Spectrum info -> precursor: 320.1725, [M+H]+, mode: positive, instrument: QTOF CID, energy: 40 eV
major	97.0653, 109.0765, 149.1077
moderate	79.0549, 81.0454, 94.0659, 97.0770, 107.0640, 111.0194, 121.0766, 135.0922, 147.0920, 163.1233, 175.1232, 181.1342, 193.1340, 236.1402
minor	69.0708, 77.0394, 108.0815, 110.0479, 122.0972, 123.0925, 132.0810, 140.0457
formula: C15H21N5O3
smiles: n1onc(C)c1C(=O)NCC1CCCOC1c1cnn(CC)c1
